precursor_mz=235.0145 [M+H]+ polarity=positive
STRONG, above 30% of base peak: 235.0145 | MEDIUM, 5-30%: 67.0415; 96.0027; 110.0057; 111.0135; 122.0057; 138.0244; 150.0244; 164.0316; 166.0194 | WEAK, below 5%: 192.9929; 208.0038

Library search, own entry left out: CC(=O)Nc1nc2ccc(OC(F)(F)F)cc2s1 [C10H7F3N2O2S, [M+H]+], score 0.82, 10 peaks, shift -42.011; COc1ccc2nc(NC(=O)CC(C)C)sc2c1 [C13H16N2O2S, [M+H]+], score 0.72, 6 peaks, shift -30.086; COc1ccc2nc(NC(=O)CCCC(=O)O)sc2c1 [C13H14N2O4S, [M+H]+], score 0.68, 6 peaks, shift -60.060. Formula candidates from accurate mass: C6H8ClN4O2P (-0.5 ppm), C8H5F3N2OS (-1.0 ppm), C5H4ClFN6O2 (+1.7 ppm), C11H7O4P (-4.2 ppm), C12H7ClO3 (-4.9 ppm); 13 CHNOPSFCl formulas within 5 ppm. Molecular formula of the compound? C8H5F3N2OS. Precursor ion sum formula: C8H6F3N2OS+. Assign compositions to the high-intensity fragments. 166.0194 C7H6N2OS+; 150.0244 C7H6N2S+; 138.0244 C6H6N2S+. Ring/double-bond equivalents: 6. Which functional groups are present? benzene ring; thiazole; trifluoromethyl. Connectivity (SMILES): Nc1nc2ccc(OC(F)(F)F)cc2s1. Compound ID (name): riluzole. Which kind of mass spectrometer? Orbitrap ID-X, MSn scans merged into one pseudo-MS2. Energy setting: merged NCE 20/40/60.
